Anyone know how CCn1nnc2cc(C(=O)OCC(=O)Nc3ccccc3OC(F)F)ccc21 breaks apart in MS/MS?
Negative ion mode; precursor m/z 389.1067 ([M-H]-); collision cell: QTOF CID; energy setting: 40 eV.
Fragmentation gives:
#	mz	intensity
1	118.030	6
2	118.041	3
3	118.067	5
4	146.072	100
5	190.062	56
CCS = 193.1
